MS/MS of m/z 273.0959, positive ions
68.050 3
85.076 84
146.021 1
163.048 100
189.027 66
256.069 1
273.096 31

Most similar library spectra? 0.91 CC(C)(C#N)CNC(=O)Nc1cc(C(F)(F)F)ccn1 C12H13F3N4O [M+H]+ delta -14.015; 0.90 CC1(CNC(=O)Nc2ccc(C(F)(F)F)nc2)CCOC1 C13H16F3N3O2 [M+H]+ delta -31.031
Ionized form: [M+H]+
Anyone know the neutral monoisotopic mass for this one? 272.0885
Assigned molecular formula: C11H11F3N4O
Top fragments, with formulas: 189.027 C7H4F3N2O+, 163.048 C6H6F3N2+, 85.076 C4H9N2+
Anyone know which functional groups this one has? nitrile; urea; pyridine; trifluoromethyl
Molecular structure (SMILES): C(#N)CCCNC(=O)Nc1cc(C(F)(F)F)ccn1
MS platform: Bruker timsTOF Pro 2
Collision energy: 20 eV
CCS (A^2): 155.3
